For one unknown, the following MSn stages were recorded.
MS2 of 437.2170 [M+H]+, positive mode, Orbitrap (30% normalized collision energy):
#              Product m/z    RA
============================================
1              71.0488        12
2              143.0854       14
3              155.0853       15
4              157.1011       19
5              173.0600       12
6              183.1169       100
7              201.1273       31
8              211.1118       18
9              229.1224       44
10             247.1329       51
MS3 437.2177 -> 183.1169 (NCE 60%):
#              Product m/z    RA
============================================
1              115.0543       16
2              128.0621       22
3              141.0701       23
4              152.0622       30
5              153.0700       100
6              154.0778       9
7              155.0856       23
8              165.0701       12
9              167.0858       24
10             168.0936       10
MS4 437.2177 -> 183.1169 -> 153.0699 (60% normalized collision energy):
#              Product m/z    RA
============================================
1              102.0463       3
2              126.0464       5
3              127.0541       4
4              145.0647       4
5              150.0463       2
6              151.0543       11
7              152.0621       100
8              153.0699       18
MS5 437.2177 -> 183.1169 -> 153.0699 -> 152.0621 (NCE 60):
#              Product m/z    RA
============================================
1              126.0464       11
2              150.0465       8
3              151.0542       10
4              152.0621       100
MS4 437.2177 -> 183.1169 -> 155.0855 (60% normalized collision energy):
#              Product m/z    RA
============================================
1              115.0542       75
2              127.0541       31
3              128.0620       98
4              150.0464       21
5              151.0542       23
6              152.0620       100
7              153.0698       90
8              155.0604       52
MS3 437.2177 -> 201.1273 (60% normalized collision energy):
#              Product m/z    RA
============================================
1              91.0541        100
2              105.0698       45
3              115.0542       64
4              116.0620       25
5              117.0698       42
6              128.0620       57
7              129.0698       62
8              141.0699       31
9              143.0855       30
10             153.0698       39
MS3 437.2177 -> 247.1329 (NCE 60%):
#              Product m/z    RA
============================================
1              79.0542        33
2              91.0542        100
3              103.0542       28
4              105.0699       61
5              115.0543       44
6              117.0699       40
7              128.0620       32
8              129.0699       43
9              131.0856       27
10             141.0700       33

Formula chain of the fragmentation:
C23H33O8+ -(C8H14O5)-> C15H19O3+
Question: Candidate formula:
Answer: C23H32O8
Question: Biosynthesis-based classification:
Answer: Terpenoids > Sesquiterpenoids
Question: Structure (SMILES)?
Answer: C=C1C(=O)OC2CC(COC(=O)C(C)C)=C(C(C)CCCOC(C)=O)C(OC(C)=O)C12
